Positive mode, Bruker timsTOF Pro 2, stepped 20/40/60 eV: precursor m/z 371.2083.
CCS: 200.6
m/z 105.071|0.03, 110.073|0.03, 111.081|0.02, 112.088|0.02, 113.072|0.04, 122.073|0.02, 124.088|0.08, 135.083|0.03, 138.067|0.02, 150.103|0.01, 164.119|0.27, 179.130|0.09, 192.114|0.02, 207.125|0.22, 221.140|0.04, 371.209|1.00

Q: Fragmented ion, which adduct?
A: [M+H]+
Q: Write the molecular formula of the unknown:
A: C20H26N4O3
Q: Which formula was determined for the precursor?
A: C20H27N4O3+
Q: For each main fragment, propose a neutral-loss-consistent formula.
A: 207.125 C10H15N4O+; 179.130 C9H15N4+; 164.119 C9H14N3+; 124.088 C6H10N3+; 113.072 C5H9N2O+
Q: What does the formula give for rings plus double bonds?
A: 10
Q: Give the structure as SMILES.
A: Cc1cc(N2CCCC(NC(=O)COc3ccc(C)c(C)c3)C2=O)n(C)n1
